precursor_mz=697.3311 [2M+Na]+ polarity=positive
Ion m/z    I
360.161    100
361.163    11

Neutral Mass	337.1712
Formula	C18H27NO3S
Fragments	360.161 C18H27NNaO3S+
Instrument	Bruker timsTOF Pro 2
Collision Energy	20 eV
Ccs	264.9
